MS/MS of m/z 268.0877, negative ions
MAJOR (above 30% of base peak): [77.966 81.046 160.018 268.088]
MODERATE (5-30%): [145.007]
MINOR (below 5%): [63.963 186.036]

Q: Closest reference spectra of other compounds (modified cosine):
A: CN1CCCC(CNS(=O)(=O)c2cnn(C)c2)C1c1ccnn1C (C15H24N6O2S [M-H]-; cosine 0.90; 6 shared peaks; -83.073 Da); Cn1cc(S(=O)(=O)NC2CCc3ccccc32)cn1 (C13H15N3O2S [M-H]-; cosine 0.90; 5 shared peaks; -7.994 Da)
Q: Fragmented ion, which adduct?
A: [M-H]-
Q: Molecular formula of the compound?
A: C10H15N5O2S
Q: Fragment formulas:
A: 160.018 C4H6N3O2S-, 145.007 C4H5N2O2S-, 81.046 C4H5N2-, 77.966 NO2S-, 63.963 O2S-
Q: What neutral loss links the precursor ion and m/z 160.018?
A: C6H8N2
Q: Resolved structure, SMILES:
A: CC(NS(=O)(=O)c1cnn(C)c1)c1cnn(C)c1
Q: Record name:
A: 1-methyl-N-[1-(1-methyl-1H-pyrazol-4-yl)ethyl]-1H-pyrazole-4-sulfonamide
Q: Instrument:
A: Bruker timsTOF Pro 2
Q: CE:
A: 20/40/60 eV combined
Q: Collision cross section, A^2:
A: 162.0
